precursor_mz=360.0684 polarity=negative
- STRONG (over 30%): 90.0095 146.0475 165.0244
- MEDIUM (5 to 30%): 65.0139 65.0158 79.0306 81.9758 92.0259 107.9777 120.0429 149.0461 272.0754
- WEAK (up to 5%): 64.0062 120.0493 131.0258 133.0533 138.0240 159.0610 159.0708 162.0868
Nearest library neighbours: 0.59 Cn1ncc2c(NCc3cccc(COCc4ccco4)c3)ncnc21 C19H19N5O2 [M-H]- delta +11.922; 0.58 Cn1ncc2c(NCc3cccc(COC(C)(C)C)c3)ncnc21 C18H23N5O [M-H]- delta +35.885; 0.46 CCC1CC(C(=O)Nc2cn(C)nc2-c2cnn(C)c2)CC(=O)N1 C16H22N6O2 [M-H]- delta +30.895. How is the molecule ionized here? [M-H]-. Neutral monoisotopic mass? 361.0764. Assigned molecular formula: C16H16ClN5OS. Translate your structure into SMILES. CC(Sc1ncnc2c1cnn2C)C(=O)NCc1ccc(Cl)cc1. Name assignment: N-[(4-chlorophenyl)methyl]-2-({1-methyl-1H-pyrazolo[3,4-d]pyrimidin-4-yl}sulfanyl)propanamide. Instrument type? Bruker timsTOF Pro 2. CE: 60 eV. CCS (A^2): 177.8.
